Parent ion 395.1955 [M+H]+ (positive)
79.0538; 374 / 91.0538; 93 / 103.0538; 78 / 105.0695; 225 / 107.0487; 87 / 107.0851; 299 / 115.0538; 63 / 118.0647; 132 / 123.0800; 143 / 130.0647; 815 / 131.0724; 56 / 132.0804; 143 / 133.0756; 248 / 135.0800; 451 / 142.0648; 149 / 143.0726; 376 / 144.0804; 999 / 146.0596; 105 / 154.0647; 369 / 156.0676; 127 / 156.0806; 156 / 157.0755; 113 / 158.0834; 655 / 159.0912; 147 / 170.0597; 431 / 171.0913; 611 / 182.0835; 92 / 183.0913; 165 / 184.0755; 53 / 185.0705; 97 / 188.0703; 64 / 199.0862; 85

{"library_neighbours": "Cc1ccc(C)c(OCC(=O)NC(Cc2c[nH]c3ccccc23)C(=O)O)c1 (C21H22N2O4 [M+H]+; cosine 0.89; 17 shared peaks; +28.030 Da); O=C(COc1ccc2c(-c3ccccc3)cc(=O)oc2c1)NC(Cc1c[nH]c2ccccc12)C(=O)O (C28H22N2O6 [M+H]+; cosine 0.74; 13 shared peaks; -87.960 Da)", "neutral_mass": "394.1893", "candidate_formulas": "C15H30N4O6S (-1.0 ppm), C20H30ClF3O2 (-1.1 ppm), C23H26N2O4 (-2.6 ppm), C13H27ClF4N6O (+2.9 ppm), C19H22N8O2 (+4.2 ppm); 44 CHNOPSFCl formulas within 5 ppm", "formula": "C23H26N2O4", "precursor_ion": "C23H27N2O4+", "smiles": "CCOC(=O)C(Cc1c[nH]c2ccccc12)NC(=O)COc1ccc(CC)cc1", "instrument": "Orbitrap ID-X", "collision_energy": "NCE 60%"}
